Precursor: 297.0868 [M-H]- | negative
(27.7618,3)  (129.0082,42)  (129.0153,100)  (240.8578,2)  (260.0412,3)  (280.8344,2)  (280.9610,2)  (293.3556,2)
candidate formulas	C9H16F6N2S (+0.8 ppm), C14H13F3N2O2 (+3.9 ppm), C9H14ClF3N6 (+6.8 ppm); 48 CHNOPSFCl formulas within 10 ppm
formula	C14H13F3N2O2
fragments	129.0153 C6H3F2O-
groups	alcohol; benzene ring; pyridine; aryl fluoride
smiles	OC(CNc1cccc(F)n1)COc1ccc(F)c(F)c1
instrument	Bruker timsTOF Pro 2
collision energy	stepped 20/40/60 eV
ccs	173.6
